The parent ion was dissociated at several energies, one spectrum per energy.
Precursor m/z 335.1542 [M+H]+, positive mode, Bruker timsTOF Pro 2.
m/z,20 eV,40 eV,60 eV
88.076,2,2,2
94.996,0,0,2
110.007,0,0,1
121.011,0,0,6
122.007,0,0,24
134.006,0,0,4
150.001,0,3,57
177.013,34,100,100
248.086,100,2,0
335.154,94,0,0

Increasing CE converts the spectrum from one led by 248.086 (C12H14N3OS+) to one led by 177.013 (C8H5N2OS+).
fragments: 248.086 C12H14N3OS+; 177.013 C8H5N2OS+
formula: C16H22N4O2S
smiles: CC(C)(CNC(=O)c1c[nH]nc1-c1ccsc1)N1CCOCC1
